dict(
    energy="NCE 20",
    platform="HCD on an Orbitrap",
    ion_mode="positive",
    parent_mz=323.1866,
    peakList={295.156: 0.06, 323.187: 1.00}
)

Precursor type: [M+H]+. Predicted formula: C19H22N4O. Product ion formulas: 295.156 C17H19N4O+. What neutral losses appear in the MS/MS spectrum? C2H4 (ethylene) to 295.156. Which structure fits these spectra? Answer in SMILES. N1(Cc2ccccc2)CCN(c2cc(C3CCC3)ncn2)CC1=O.
